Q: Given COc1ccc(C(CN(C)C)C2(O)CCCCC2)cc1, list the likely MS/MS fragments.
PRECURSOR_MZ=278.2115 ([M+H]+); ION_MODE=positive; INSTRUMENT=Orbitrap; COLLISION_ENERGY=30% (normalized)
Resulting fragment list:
strong (>30%): 58.065
medium (5-30%): 121.065 215.144
weak (<5%): 147.081 260.202
